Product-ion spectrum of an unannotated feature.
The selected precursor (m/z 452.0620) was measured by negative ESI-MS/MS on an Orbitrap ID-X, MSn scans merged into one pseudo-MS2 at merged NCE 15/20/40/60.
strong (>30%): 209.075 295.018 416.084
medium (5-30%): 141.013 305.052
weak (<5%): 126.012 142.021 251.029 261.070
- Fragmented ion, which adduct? [M+Cl]-
- Which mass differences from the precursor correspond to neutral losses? ClH (hydrogen chloride) to 416.084
- Top-ranked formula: C20H20ClN3O3S
- SMILES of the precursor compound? O(C)c1ccc(CN(C(=S)NC)C2CC(=O)N(c3ccc(Cl)cc3)C2=O)cc1
- Which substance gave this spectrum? N-[1-(4-chlorophenyl)-2,5-dioxo-3-pyrrolidinyl]-N-(4-methoxybenzyl)-N'-methylthiourea
